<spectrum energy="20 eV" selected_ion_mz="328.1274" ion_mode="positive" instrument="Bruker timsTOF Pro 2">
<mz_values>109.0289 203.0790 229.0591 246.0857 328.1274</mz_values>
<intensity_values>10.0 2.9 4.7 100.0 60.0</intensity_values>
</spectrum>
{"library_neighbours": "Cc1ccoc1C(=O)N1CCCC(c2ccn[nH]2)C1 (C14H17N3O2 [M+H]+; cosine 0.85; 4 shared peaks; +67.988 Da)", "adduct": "[M+H]+", "formula": "C15H16F3N3O2", "precursor_ion": "C15H17F3N3O2+", "fragments": "246.0857 C10H11F3N3O+, 229.0591 C10H8F3N2O+, 109.0289 C6H5O2+", "smiles": "Cc1ccoc1C(=O)N1CCCC(c2cc(C(F)(F)F)[nH]n2)C1"}
